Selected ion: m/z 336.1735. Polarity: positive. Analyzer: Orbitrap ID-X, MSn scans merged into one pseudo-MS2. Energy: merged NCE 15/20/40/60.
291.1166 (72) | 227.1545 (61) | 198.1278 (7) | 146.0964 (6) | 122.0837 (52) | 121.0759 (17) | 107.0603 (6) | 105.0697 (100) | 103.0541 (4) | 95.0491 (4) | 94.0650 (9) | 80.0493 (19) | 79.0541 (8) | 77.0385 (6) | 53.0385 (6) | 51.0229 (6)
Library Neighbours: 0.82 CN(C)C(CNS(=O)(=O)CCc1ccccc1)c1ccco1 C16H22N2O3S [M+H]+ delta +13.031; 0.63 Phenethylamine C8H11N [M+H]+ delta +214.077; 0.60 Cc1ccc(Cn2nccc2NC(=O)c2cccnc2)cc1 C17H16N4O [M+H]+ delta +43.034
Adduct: [M+H]+
Candidate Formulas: C15H27FNO4P (+0.2 ppm), C16H27ClFNO3 (-0.4 ppm), C12H26ClN7S (+1.0 ppm), C17H25N3O2S (-1.6 ppm), C10H22FN9OS (+3.0 ppm); 17 CHNOPSFCl formulas within 5 ppm
Formula: C17H25N3O2S
Smiles: Cc1cccc(CS(=O)(=O)NCC(c2cccn2C)N(C)C)c1
